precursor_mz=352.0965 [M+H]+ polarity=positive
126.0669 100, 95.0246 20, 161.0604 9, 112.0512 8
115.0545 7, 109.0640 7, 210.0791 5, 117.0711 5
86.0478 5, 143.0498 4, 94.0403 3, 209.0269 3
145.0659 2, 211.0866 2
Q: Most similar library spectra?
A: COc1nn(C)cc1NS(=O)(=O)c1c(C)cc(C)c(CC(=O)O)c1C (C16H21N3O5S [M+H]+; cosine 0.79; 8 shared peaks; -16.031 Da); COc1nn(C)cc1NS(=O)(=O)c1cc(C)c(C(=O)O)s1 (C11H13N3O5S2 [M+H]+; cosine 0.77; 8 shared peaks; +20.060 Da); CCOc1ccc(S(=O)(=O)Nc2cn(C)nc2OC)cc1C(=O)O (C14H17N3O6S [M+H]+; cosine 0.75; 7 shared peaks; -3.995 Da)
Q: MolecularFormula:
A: C15H17N3O5S
Q: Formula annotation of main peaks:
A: 161.0604 C10H9O2+; 126.0669 C5H8N3O+; 115.0545 C9H7+; 112.0512 C4H6N3O+; 95.0246 C4H3N2O+
Q: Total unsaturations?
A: 9
Q: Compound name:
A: 7-[(3-methoxy-1-methyl-1H-pyrazol-4-yl)sulfamoyl]-2,3-dihydro-1H-indene-5-carboxylic acid
Q: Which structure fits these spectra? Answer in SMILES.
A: COc1nn(C)cc1NS(=O)(=O)c1cc(C(=O)O)cc2c1CCC2
Q: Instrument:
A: Bruker timsTOF Pro 2
Q: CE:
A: 40 eV
Q: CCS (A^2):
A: 174.9
